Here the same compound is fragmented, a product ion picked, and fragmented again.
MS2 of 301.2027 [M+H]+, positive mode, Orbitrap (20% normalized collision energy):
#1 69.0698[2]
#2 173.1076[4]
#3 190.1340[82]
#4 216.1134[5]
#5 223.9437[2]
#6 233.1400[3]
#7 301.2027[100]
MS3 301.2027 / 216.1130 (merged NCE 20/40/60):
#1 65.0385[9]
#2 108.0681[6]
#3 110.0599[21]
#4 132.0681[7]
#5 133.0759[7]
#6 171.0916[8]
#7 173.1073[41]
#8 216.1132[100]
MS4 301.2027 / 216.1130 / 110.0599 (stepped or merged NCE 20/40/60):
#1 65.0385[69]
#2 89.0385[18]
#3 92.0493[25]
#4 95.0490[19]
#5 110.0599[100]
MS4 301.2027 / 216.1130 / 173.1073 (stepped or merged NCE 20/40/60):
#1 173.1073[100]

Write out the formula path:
C17H25N4O+, minus C5H11N gives C12H14N3O+, minus C6H6N2 gives C6H8NO+
C17H25N4O+, minus C5H11N gives C12H14N3O+, minus CHNO gives C11H13N2+
Q: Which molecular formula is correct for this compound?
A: C17H24N4O
Q: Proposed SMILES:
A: CC(NC(=O)N1Cc2cccnc2N2CCCC2C1)C1CC1
